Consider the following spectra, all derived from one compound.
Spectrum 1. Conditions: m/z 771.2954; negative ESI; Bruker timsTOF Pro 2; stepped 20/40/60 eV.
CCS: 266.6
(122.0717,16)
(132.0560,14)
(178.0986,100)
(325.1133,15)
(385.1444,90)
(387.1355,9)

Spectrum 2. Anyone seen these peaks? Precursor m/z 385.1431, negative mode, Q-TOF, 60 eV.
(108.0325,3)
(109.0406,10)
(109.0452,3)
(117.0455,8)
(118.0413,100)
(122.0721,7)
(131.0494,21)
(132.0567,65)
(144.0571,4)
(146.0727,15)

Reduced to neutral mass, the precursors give 386.1513 from 771.2954 as [2M-H]-; 386.1504 from 385.1431 as [M-H]-.
{"formula": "C20H23ClN4O2", "fragments": "from the [2M-H]- precursor, 178.0986 C9H12N3O-; 132.0560 C7H6N3-; 122.0717 C6H8N3-", "smiles": "O=C(Nc1cccnc1N1CCOCC1)NC(c1ccc(Cl)cc1)C1CC1"}
